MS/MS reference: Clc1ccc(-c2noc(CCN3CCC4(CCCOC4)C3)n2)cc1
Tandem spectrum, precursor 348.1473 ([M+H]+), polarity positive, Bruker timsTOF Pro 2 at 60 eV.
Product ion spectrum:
above 30% of base peak: 111.0810 [C7H11O+]
5-30%: 93.0705 [C7H9+] / 83.0863 [C6H11+] / 154.1234 [C9H16NO+] / 91.0548 [C7H7+] / 77.0398 [C6H5+]
below 5%: 81.0707 [C6H9+] / 96.0812 [C6H10N+]
CCS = 184.7
